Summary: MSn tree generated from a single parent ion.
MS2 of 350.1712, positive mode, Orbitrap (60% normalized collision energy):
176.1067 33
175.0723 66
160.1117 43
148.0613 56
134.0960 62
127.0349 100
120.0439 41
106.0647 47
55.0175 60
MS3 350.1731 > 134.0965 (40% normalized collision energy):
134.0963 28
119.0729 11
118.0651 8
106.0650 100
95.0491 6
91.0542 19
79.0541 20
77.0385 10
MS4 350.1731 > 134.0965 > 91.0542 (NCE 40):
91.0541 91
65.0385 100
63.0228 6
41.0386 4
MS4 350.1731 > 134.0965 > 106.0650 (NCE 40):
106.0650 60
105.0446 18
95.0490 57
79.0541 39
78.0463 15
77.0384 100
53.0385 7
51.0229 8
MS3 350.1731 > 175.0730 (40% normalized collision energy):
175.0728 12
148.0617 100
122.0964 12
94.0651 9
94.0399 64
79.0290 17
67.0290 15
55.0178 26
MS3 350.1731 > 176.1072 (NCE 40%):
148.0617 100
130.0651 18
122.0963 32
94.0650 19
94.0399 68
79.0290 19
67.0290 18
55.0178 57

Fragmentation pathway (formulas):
C18H20N7O+ -(C9H8N6O)-> C9H12N+ -(C2H5N)-> C7H7+
C18H20N7O+ -(C9H8N6O)-> C9H12N+ -(C2H4)-> C7H8N+
C18H20N7O+ -(C11H13NO)-> C7H7N6+
C18H20N7O+ -(C7H6N6)-> C11H14NO+
1. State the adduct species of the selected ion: [M+H]+
2. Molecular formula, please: C18H19N7O
3. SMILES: CCN(C(=O)C1CN(c2cc(-n3cncn3)ncn2)C1)c1ccccc1
